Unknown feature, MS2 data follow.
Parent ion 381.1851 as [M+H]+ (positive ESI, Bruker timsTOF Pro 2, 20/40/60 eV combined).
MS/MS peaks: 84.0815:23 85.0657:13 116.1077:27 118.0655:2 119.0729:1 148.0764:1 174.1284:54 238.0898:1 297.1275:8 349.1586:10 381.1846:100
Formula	C19H28N2O4S
Smiles	COC1CC(N(C)C(=O)Cc2ccc(S(=O)(=O)N3CCCCC3)cc2)C1
